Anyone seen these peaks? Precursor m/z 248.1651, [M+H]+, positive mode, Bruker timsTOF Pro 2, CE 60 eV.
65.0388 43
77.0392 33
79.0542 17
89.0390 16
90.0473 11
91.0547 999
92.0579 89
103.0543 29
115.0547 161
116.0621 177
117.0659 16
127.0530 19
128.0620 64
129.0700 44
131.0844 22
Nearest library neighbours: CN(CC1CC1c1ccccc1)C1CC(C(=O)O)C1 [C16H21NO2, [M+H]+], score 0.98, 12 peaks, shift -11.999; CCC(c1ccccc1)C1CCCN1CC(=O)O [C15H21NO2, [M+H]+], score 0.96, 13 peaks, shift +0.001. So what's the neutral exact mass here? 247.1572. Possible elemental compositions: C8H21N7S (-0.4 ppm), C15H21NO2 (+2.4 ppm), C8H18FN7O (+8.6 ppm); 5 CHNOPSFCl formulas within 10 ppm. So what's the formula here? C15H21NO2. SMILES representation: CCC(CO)NC(=O)C(c1ccccc1)C1CC1.
